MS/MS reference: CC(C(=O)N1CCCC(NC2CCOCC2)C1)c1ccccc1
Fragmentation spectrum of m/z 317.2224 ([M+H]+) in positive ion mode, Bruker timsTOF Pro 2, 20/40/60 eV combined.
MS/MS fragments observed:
<mz>317.223 245.165 216.139 134.097 105.070 103.055 84.081 79.054 77.039</mz>
<intensity>91 3 38 2 51 4 100 5 5</intensity>
<ann>"C19H29N2O2+" "C15H21N2O+" "C14H18NO+" "C9H12N+" "C8H9+" "C8H7+" "C5H10N+" "C6H7+" "C6H5+"</ann>
CCS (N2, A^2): 178.5
